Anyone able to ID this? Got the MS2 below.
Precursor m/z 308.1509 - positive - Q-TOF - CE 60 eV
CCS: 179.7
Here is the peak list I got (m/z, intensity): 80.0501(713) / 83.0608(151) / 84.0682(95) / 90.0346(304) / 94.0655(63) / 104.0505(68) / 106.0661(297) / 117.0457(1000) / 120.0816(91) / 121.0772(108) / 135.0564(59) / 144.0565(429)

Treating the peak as [M+H]+ leaves a neutral of 308.1509 - 1.0073 = 307.1436 Da.
10 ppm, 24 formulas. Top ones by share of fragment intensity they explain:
C17H17N5O +1.0 ppm, 100%
C14H18FN5O2 -2.7 ppm, 100%
C15H22N3O2P -4.4 ppm, 100%
C16H22ClN3O -4.9 ppm, 100%
C14H21N5OS -10.0 ppm, 100%
Parsimony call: C17H17N5O (+1.0 ppm, RDBE 12) beats C14H18FN5O2, which covers the fragments equally but needs more heteroatom kinds.
Fragments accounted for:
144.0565 C8H6N3+, loss of C9H12N2O
121.0772 C7H9N2+, loss of C10H9N3O
120.0816 C8H10N+, loss of C9H8N4O
117.0457 C7H5N2+, loss of C10H13N3O
106.0661 C7H8N+, loss of C10H10N4O
90.0346 C6H4N+, loss of C11H14N4O
84.0682 C4H8N2+, loss of C13H10N3O
83.0608 C4H7N2+, loss of C13H11N3O
80.0501 C5H6N+, loss of C12H12N4O
The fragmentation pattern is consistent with Cc1nc(C(=O)N2CCNC(c3ccncc3)C2)ccc1C#N, formula C17H17N5O.
